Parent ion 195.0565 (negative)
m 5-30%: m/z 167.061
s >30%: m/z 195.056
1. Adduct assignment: [M-H]-
2. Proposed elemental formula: C12H8N2O
3. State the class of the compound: Alkaloids and derivatives > Harmala alkaloids
4. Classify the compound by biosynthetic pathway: Alkaloids / Tryptophan alkaloids
5. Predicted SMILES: c12ccccc1c1ccnc(C=O)c1[nH]2
6. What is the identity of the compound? 9H-pyrido[3,4-b]indole-1-carbaldehyde
7. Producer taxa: Picrasma quassioides
8. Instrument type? Orbitrap ID-X
9. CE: 20% (normalized)
